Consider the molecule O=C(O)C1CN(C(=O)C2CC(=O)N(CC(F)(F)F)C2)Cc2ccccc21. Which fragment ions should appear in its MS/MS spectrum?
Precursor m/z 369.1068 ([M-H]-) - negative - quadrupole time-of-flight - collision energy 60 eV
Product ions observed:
#m/z | Relative (%)
96.009 | 88
96.024 | 33
97.029 | 32
103.996 | 63
126.033 | 10
130.064 | 11
130.068 | 30
152.015 | 44
158.061 | 42
171.081 | 100
196.075 | 29
214.080 | 17
